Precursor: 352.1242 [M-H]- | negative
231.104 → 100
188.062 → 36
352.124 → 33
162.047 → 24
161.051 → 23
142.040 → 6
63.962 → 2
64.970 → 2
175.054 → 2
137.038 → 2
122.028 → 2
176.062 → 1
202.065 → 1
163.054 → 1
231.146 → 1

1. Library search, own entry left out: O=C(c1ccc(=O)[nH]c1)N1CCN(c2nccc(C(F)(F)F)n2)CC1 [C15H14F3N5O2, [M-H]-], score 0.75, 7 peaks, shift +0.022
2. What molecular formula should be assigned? C15H20FN5O2S
3. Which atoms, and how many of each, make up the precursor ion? C15H19FN5O2S-
4. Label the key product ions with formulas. 231.104 C12H12FN4-
5. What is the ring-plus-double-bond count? 8
6. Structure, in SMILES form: CC(C)NS(=O)(=O)N1CCN(c2ncnc3c(F)cccc23)CC1
7. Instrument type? Orbitrap ID-X
8. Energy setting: NCE 20/30/60 merged
